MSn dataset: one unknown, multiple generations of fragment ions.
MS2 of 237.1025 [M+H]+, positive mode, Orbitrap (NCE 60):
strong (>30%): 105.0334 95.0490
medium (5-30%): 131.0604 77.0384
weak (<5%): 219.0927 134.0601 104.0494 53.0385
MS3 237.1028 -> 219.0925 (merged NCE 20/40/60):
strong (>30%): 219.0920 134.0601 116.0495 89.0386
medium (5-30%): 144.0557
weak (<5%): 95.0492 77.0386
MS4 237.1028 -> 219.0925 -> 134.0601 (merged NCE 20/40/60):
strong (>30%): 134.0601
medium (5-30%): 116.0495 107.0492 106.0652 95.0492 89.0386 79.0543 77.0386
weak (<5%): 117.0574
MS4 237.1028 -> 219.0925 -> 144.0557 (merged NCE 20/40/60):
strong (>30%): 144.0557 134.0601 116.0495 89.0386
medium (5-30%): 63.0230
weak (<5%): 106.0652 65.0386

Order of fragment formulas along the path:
C15H13N2O+ -(H2O)-> C15H11N2+
1. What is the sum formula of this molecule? C15H12N2O
2. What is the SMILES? c12cc[nH]c1ccc(NC(=O)c1ccccc1)c2
3. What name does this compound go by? N-(1H-indol-5-yl)benzamide
